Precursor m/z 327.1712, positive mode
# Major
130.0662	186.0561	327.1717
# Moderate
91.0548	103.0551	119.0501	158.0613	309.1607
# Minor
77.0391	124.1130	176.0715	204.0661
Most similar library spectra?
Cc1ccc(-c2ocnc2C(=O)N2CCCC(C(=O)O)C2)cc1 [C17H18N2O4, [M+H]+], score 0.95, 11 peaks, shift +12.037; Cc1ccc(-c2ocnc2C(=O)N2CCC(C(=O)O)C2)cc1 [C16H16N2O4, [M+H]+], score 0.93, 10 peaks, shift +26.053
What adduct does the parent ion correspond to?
[M+H]+
Neutral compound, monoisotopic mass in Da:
326.1630
Possible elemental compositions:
C14H25F3N2OS (-0.1 ppm), C19H22N2O3 (+2.7 ppm), C13H27ClN2O5 (+9.4 ppm), C12H27N2O6P (+10.0 ppm); 40 CHNOPSFCl formulas within 10 ppm
What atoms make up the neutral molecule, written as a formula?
C19H22N2O3
What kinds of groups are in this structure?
amide, alcohol, benzene ring, piperidine
Compound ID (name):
3-[5-(4-methylphenyl)-1,3-oxazole-4-carbonyl]-3-azabicyclo[3.3.1]nonan-9-ol
Structure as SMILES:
C12CCCC(CN(C(=O)c3ncoc3-c3ccc(C)cc3)C1)C2O
Instrument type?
Bruker timsTOF Pro 2
Energy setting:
20/40/60 eV combined
CCS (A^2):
175.5
